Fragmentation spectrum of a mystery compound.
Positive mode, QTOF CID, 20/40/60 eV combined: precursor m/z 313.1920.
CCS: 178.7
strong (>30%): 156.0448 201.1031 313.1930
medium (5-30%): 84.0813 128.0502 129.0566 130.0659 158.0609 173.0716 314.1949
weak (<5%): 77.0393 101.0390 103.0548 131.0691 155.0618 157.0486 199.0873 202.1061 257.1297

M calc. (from [M+H]+): 313.1920 - 1.0073 = 312.1847 Da
Neutral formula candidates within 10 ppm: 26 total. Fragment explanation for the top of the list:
C10H26FN6O2P +2.7 ppm, 37%
C19H24N2O2 +3.0 ppm, 82%
C9H22F2N8O2 +4.3 ppm, 49%
C11H28N4O4S +5.1 ppm, 44%
Most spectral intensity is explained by C19H24N2O2; it sits at +3.0 ppm with RDBE 9.
Which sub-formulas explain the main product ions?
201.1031 C12H13N2O+, loss of C7H12O
156.0448 C10H6NO+, loss of C9H19NO
130.0659 C9H8N+, loss of C10H17NO2
128.0502 C9H6N+, loss of C10H19NO2
84.0813 C5H10N+, loss of C14H15NO2
Candidate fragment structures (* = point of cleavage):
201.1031 *N(CC)C(=O)c1cncc2ccccc12
156.0448 *C(=O)c1cncc2ccccc12
130.0659 *c1cncc2ccccc12
128.0502 *c1cncc2ccccc12
Correct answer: CCN(C(=O)c1cncc2ccccc12)C1CCOC(C)(C)C1 with formula C19H24N2O2
